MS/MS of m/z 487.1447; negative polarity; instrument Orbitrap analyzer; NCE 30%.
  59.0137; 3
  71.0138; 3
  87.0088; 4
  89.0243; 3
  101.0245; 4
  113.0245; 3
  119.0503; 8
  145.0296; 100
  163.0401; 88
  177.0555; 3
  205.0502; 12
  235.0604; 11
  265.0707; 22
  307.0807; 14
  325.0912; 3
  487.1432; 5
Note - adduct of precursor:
[M-H]-
Candidate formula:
C21H28O13
Key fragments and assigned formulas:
307.0807 C15H15O7-, 265.0707 C13H13O6-, 205.0502 C11H9O4-, 163.0401 C9H7O3-, 145.0296 C9H5O2-
Informative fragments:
163.0401 = coumarate; 113.0245 = hexuronic-acid or hexose ring fragment
Molecule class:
Phenylpropanoids and polyketides > Cinnamic acids and derivatives > Hydroxycinnamic acids and derivatives
Inferred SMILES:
O=C(C=Cc1ccc(O)cc1)OCC1OC(OC2(CO)OC(CO)C(O)C2O)C(O)C(O)C1O
